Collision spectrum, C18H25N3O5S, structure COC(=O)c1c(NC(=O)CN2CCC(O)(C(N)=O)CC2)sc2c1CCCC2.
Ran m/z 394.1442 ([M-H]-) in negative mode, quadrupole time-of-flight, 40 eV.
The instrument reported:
strong (>30%): 178.034
medium (5-30%): 150.003 155.083 210.060 267.081
weak (<5%): 183.048
Ion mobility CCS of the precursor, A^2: 193.7
